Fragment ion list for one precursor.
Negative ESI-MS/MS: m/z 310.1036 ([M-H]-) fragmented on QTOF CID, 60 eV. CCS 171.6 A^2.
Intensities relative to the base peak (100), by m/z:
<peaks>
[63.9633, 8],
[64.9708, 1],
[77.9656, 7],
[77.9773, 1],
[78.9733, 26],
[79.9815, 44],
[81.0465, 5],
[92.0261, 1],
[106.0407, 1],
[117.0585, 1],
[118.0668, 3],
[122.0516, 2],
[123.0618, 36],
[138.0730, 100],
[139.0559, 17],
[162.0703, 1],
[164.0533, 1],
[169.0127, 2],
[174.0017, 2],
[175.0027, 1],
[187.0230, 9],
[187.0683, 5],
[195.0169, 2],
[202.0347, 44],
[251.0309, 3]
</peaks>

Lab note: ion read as [M-H]-, so M = 310.1036 + 1.0073 = 311.1109 Da.
Taking C14H18FN3O2S from the 37 candidates at 10 ppm (+1.6 ppm error, RDBE 7).
Peak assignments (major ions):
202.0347 C8H9FNO2S-, loss of C6H8N2
187.0230 C8H8FO2S-, loss of C6H9N3
123.0618 C8H8F-, loss of C6H9N3O2S
79.9815 H2NO2S-, loss of C14H15FN2
78.9733 HNO2S-, loss of C14H16FN2
77.9656 NO2S-, loss of C14H17FN2
63.9633 O2S-, loss of C14H17FN3
Each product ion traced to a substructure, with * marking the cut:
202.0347 *NS(=O)(=O)c1cc(C)c(F)c(C)c1
187.0230 *S(=O)(=O)c1cc(C)c(F)c(C)c1
123.0618 *c1cc(C)c(F)c(C)c1
79.9815 *NS(*)(=O)=O
Annotation: Cc1cc(S(=O)(=O)NC(C)c2cnn(C)c2)cc(C)c1F, C14H18FN3O2S
